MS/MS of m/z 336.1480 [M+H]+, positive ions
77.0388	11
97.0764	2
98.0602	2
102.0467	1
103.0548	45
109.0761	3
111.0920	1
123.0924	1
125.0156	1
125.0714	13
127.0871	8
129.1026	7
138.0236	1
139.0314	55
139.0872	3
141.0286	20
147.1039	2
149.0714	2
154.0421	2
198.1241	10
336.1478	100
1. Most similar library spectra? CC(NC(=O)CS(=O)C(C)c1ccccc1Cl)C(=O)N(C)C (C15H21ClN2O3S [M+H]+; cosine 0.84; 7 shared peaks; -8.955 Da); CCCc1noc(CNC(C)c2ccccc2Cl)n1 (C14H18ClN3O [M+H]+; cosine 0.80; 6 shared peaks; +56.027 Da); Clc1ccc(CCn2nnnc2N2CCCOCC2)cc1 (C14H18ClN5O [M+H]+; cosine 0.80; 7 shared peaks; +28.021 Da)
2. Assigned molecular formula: C17H22ClN3O2
3. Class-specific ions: 77.0388 = phenyl
4. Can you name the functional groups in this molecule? amide; benzene ring; pyrazole; aryl chloride
5. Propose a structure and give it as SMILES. Cc1nn(C)c(C)c1OCC(=O)N(C)C(C)c1ccc(Cl)cc1
6. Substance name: N-[1-(4-chlorophenyl)ethyl]-N-methyl-2-[(1,3,5-trimethyl-1H-pyrazol-4-yl)oxy]acetamide
7. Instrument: Bruker timsTOF Pro 2
8. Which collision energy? stepped 20/40/60 eV
9. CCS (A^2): 176.3
